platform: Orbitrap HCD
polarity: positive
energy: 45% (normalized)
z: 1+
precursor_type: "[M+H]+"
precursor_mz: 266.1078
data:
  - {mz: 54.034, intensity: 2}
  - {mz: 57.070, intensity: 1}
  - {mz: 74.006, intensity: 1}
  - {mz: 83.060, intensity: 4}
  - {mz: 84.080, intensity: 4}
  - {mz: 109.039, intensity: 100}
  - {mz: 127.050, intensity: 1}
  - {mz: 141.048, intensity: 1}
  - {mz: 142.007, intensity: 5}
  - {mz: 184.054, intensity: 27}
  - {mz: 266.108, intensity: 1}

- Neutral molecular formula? C11H15N5OS
- Name: 1-methyl-N-[5-(2-methylpropyl)-1,3,4-thiadiazol-2-yl]-1H-pyrazole-5-carboxamide
- Structure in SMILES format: CC(C)Cc1nnc(NC(=O)c2ccnn2C)s1
